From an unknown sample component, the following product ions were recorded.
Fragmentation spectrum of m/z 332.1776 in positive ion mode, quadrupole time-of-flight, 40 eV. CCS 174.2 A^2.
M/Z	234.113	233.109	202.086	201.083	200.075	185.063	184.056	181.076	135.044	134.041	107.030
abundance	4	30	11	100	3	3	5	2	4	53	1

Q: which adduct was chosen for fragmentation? [M+H]+. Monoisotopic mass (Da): 331.1696. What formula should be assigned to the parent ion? C18H23FN3O2+. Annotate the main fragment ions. 233.109 C13H14FN2O+, 201.083 C12H10FN2+, 200.075 C12H9FN2+, 184.056 C12H7FN+, 134.041 C8H5FN+. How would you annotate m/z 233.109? C13H14FN2O+. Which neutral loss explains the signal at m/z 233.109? C5H9NO. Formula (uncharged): C18H22FN3O2. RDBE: 9. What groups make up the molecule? amide, methoxy, tertiary amine, nitrile, benzene ring, pyrrolidine, aryl fluoride. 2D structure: COC1CC(C(=O)N2CCCC2)N(Cc2ccc(F)cc2C#N)C1.
